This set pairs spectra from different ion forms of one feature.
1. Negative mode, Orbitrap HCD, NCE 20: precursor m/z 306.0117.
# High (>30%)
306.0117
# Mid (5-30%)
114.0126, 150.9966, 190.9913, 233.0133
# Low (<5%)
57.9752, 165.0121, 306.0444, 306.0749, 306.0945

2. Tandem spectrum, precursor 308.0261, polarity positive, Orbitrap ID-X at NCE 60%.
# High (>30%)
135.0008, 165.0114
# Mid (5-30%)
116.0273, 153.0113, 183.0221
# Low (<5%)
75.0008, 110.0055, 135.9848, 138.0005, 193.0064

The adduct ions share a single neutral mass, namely 307.0190 from 306.0117 as [M-H]-, 307.0188 from 308.0261 as [M+H]+.
1. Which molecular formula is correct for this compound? C11H9N5O2S2
2. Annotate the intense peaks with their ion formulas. from the [M-H]- precursor, 190.9913 C8H3N2O2S-; 165.0121 C7H5N2OS-; 150.9966 C6H3N2OS-; 114.0126 C3H4N3S-
3. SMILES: Cc1nnc(NC(=O)Cn2cnc3sccc3c2=O)s1
